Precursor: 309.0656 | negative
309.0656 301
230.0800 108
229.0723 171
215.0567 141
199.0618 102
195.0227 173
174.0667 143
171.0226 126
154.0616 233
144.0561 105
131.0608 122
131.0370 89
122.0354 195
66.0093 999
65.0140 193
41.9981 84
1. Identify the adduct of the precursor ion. [M-H]-
2. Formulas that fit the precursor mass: C13H7FN8O (+0.6 ppm), C12H14N4O4S (-2.3 ppm), C14H15ClN2O4 (+2.7 ppm), C13H20Cl2O4 (-3.2 ppm), C18H9F3N2 (+3.5 ppm); 34 CHNOPSFCl formulas within 5 ppm
3. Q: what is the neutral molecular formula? C12H14N4O4S
4. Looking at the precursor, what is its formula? C12H13N4O4S-
5. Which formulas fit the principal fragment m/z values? 171.0226 C6H7N2O2S-; 154.0616 C6H8N3O2-; 122.0354 C5H4N3O-
6. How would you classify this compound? Benzenoids > Benzene and substituted derivatives > Benzenesulfonamides
7. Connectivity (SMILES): COc1cc(NS(=O)(=O)c2ccc(N)cc2)nc(OC)n1
8. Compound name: sulfadimethoxine
9. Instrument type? Orbitrap ID-X
10. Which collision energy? NCE 45%
